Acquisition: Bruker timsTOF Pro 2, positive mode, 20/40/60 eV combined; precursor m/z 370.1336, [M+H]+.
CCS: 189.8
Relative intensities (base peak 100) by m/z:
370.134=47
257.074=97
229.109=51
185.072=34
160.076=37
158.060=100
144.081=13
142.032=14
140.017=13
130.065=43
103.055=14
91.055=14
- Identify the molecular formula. C18H19N5O2S
- Top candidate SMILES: Cc1ccc(-n2cc(C(=O)N3CCOCC3c3nc(C)cs3)nn2)cc1
